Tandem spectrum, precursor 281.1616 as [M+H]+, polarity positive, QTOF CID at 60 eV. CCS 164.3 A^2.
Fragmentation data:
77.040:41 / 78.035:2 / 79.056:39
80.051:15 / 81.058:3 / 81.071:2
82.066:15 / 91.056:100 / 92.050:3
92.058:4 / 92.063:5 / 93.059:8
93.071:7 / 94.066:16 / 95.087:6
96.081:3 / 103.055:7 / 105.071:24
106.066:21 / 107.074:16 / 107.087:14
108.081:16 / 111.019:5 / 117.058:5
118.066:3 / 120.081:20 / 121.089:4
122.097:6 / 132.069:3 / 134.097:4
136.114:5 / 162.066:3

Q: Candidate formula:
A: C13H20N4O3
Q: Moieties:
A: amide; alcohol; secondary amine; piperidine
Q: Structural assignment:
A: c1(C)nc(C(=O)NCC2(CO)CC23CCNCC3)no1
Q: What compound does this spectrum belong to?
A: N-{[1-(hydroxymethyl)-6-azaspiro[2.5]octan-1-yl]methyl}-5-methyl-1,2,4-oxadiazole-3-carboxamide
